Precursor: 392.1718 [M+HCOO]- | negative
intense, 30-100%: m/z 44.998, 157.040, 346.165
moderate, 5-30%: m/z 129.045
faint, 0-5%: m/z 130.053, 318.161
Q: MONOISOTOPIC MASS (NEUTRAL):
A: 347.1746
Q: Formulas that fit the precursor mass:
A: C12H25N7O3S (-1.0 ppm), C9H23F2N7O5 (+2.1 ppm), C20H21N5O (-2.9 ppm), C12H23ClFN9 (-3.7 ppm), C20H26FNOS (+4.8 ppm); 22 CHNOPSFCl formulas within 5 ppm
Q: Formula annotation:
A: C20H21N5O
Q: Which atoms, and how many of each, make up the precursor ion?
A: C21H22N5O3-
Q: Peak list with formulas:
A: 346.165 C20H20N5O-
Q: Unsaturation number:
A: 13
Q: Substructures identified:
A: amide, benzene ring
Q: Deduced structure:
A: CCC1c2ccccc2CCN1C(=O)Cc1ccc(-n2cnnn2)cc1
Q: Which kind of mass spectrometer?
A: Orbitrap ID-X
Q: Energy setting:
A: merged NCE 15/20/60
